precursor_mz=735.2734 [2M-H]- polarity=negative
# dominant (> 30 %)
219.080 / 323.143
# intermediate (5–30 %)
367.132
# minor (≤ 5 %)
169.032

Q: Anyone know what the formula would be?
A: C17H24N2O5S
Q: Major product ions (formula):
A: 323.143 C16H23N2O3S-, 219.080 C8H15N2O3S-
Q: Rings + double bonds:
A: 7
Q: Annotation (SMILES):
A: Cc1cc(S(=O)(=O)N2CCC3OCCN(C)C3C2)cc(C(=O)O)c1C
Q: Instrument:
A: Bruker timsTOF Pro 2
Q: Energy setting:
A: 60 eV
Q: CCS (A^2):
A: 255.5
